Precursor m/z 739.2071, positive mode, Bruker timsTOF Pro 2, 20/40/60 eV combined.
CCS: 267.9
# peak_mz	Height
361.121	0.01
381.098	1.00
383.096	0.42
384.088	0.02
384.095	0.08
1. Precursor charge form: [2M+Na]+
2. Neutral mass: 358.1084
3. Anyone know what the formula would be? C19H19ClN2O3
4. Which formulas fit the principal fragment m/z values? 381.098 C19H19ClN2NaO3+
